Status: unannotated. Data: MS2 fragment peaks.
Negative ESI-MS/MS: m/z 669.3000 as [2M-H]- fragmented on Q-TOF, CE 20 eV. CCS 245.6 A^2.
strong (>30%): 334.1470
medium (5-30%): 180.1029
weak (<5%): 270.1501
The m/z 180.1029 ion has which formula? C10H14NO2-. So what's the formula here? C18H22FNO4. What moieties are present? carboxylic acid; amide; alcohol; benzene ring; piperidine; aryl fluoride. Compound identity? 1-{4-[(2-fluorophenyl)methyl]-4-hydroxypiperidine-1-carbonyl}cyclobutane-1-carboxylic acid. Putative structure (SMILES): C(c1ccccc1F)C1(O)CCN(C(=O)C2(C(=O)O)CCC2)CC1.
